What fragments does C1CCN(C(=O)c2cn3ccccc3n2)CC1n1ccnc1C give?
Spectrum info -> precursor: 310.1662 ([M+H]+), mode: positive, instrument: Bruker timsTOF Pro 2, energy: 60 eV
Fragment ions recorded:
LARGE (above 30% of base peak): m/z 90.0340 [C6H4N+]	117.0452 [C7H5N2+]	145.0404 [C8H5N2O+]
